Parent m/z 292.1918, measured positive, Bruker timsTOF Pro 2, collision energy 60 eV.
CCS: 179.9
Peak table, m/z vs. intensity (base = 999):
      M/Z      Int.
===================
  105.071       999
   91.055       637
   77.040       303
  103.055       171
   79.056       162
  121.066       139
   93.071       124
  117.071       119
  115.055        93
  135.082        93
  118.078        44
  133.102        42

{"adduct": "[M+H]+", "formula": "C17H25NO3", "smiles": "Cc1cc(OCC(=O)NCC2CCCO2)ccc1C(C)C"}
